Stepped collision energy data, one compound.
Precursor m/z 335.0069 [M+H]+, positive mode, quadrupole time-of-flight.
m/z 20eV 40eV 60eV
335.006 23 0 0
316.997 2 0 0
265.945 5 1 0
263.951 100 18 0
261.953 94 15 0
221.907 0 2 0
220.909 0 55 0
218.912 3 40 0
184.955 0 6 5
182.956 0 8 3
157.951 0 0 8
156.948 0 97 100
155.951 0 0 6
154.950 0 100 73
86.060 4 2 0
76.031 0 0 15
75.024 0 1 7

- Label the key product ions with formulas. 261.953 C8H9BrNO2S+, 218.912 C6H4BrO2S+, 154.950 C6H4Br+, 76.031 C6H4+
- what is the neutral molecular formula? C11H15BrN2O3S
- Name: N-methyl-3-(N-methyl-3-bromobenzenesulfonamido)propanamide
- Identify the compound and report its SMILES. CNC(=O)CCN(C)S(=O)(=O)c1cccc(Br)c1
